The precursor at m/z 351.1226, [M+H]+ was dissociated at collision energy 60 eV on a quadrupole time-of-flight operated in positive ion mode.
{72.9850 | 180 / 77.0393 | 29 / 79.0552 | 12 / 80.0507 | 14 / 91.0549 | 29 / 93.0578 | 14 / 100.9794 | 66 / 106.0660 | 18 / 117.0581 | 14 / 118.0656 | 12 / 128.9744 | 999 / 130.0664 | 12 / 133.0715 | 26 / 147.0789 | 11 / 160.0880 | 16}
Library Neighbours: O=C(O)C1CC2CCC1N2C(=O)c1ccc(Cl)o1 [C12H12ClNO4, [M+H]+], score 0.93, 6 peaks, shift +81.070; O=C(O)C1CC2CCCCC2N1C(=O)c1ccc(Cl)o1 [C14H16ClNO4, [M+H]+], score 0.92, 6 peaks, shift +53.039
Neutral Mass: 350.1146
Candidate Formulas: C16H19ClN4O3 (+2.2 ppm), C22H14N4O (-4.1 ppm), C12H23ClF3N2O2P (+4.4 ppm), C13H22F4O4S (-6.2 ppm); 101 CHNOPSFCl formulas within 10 ppm
Formula: C16H19ClN4O3
Smiles: COCc1n[nH]c(C2CN(C(=O)c3ccc(Cl)o3)CC2C2CC2)n1
Name: 5-[(3R,4R)-1-(5-chlorofuran-2-carbonyl)-4-cyclopropylpyrrolidin-3-yl]-3-(methoxymethyl)-1H-1,2,4-triazole
